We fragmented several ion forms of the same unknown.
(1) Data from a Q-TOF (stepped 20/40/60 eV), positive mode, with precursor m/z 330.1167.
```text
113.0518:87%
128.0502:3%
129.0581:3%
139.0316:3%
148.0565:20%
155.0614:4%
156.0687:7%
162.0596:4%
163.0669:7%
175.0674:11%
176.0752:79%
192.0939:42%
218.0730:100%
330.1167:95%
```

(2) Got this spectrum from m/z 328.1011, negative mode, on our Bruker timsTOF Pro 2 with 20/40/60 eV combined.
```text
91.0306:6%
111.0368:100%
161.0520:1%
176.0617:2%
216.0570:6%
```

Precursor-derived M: 329.1094 from 330.1167 as [M+H]+, 329.1084 from 328.1011 as [M-H]-.
1. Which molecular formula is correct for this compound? C16H13F2N5O
2. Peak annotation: from the [M-H]- precursor, 111.0368 C5H4FN2-; 91.0306 C5H3N2-
3. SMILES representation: O=C(NCc1ccc(-n2ccnc2)c(F)c1)Nc1ccncc1F
